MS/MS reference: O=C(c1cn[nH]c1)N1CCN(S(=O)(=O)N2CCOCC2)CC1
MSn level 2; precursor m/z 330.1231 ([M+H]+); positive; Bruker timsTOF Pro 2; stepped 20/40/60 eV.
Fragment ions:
95.0246 100 C4H3N2O+
236.1068 79 C8H18N3O3S+
149.0383 25
330.1240 18 C12H20N5O4S+
88.0764 15 C4H10NO+
85.0765 7 C4H9N2+
83.0608 3 C4H7N2+
Ion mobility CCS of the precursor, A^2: 174.0
